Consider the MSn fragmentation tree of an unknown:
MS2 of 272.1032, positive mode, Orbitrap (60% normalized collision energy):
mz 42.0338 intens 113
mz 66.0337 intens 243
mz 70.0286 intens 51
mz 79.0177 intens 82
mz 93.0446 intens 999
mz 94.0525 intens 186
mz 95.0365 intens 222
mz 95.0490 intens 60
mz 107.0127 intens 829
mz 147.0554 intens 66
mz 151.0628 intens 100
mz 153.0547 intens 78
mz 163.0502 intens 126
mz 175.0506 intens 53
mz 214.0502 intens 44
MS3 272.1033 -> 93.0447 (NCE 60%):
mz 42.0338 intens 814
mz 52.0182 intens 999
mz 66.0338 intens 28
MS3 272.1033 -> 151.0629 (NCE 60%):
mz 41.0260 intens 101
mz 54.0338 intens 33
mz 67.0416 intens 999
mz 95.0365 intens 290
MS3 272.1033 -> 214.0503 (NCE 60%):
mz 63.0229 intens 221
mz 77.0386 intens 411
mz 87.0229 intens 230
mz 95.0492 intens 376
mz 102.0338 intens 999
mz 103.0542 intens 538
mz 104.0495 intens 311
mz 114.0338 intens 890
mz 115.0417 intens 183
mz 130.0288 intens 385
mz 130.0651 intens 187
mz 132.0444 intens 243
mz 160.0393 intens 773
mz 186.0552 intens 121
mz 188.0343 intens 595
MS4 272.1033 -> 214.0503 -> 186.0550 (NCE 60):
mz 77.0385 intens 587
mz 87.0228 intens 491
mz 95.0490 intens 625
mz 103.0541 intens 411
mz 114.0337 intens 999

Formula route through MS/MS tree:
C14H14N3O3+ -(C9H9NO3)-> C5H5N2+
C14H14N3O3+ -(C6H5N2O)-> C8H9NO2+
C14H14N3O3+ -(C2H6N2)-> C12H8NO3+ -(CO)-> C11H8NO2+
Adduct: [M+H]+
Formula: C14H13N3O3
Smiles: Cc1nccc(C(=O)Nc2ccc3c(c2)OCCO3)n1
